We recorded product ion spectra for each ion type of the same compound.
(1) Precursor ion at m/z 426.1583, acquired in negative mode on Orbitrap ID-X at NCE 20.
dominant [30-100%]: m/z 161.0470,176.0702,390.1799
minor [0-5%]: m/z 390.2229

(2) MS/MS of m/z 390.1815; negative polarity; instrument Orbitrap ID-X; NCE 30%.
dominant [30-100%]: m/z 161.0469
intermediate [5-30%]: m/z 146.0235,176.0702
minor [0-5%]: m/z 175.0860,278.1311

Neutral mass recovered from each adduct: 391.1889 from 426.1583 as [M+Cl]-, 391.1888 from 390.1815 as [M-H]-.
Determine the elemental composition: C23H25N3O3. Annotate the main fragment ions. from the [M+Cl]- precursor, 390.1799 C23H24N3O3-, 176.0702 C10H10NO2-. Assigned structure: C(=O)(NC1=Nc2ccccc2N=C(CC)C1c1ccc(OC)c(OC)c1)C1CC1.
